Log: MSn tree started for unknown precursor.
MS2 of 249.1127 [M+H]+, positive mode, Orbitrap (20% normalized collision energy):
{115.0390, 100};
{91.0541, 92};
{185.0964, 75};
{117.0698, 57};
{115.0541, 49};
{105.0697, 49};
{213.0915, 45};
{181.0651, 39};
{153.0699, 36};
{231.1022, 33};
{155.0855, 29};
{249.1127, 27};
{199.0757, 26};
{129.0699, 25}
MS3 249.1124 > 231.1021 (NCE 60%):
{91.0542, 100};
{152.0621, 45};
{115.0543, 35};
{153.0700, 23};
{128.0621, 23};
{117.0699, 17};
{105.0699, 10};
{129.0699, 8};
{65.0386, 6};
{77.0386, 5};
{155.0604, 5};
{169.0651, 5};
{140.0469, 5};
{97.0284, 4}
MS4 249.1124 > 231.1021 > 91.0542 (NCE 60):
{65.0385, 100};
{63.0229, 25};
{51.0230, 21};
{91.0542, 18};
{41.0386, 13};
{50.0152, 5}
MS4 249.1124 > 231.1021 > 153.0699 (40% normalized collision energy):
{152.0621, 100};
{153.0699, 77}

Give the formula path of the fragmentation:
C14H17O4+ -(H2O)-> C14H15O3+ -(C7H8O3)-> C7H7+
C14H17O4+ -(H2O)-> C14H15O3+ -(C2H6O3)-> C12H9+
Give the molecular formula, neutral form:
C14H16O4
Putative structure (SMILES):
COC1=CC(=O)OC(CCc2ccccc2)C1O
Name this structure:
(+)-Dihydrokawain-5-ol
Top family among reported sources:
Piperaceae
